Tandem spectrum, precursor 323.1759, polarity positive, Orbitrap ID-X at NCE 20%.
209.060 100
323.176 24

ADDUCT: [M+H]+
NEUTRAL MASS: 322.1681
CANDIDATE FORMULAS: C20H22N2O2 (+1.5 ppm), C17H23FN2O3 (-2.0 ppm), C12H23F5N2O2 (+2.0 ppm), C10H23FN8OS (-4.1 ppm), C19H27ClO2 (-4.1 ppm); 15 CHNOPSFCl formulas within 5 ppm
FORMULA: C20H22N2O2
RDBE: 11
SMILES: CCN1CCN(C(=O)c2ccccc2C(=O)c2ccccc2)CC1
